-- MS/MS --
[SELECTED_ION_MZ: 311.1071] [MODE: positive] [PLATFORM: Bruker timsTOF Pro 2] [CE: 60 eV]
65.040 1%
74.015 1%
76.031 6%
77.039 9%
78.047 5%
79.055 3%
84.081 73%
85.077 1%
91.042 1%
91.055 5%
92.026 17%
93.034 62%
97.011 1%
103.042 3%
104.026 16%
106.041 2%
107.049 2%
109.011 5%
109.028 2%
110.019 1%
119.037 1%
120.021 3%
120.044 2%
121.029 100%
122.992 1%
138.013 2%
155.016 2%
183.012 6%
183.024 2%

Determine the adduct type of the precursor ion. [M+H]+. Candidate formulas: C14H15F5O2 (+1.9 ppm), C14H18N2O4S (+3.5 ppm), C12H20FO6P (+5.4 ppm), C17H14F4O (+5.6 ppm); 56 CHNOPSFCl formulas within 10 ppm. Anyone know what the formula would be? C14H18N2O4S. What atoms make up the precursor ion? C14H19N2O4S+. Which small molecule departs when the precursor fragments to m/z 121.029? C7H14N2O2S. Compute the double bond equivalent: 7. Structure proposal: CS(=O)(=O)c1ccc(C(=O)NC2CCCCNC2=O)cc1.
